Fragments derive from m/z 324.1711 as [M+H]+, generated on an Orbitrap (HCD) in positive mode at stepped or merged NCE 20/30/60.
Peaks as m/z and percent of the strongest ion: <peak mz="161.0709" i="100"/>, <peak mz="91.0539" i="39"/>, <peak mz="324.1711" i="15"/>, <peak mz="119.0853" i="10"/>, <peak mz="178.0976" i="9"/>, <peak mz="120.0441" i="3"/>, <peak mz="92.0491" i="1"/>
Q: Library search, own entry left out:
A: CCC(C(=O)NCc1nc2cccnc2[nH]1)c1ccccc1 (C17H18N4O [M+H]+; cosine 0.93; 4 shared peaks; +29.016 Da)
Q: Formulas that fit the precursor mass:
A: C19H21N3O2 (+1.4 ppm), C16H22FN3O3 (-2.2 ppm), C9H19F2N9O2 (+2.6 ppm), C11H25N5O4S (+3.4 ppm), C9H22FN9OS (-4.3 ppm); 15 CHNOPSFCl formulas within 5 ppm
Q: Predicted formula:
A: C19H21N3O2
Q: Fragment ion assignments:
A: 161.0709 C9H9N2O+; 119.0853 C9H11+; 91.0539 C7H7+
Q: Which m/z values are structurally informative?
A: 91.0539 = benzyl/tropylium
Q: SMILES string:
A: CCC(C(=O)NCc1cc(-c2ccco2)n(C)n1)c1ccccc1
